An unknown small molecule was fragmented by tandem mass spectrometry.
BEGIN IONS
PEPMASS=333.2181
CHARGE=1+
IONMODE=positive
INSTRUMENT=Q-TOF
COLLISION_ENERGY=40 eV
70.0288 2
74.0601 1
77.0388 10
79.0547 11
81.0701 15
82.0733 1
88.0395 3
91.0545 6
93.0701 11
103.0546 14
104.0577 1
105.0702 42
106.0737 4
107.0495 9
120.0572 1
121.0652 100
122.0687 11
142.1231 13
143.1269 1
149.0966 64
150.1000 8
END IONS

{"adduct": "[M+H]+", "formula": "C19H28N2O3", "smiles": "C1OCCN(C(=O)NC(C)c2ccccc2OCC)CC12CCC2"}
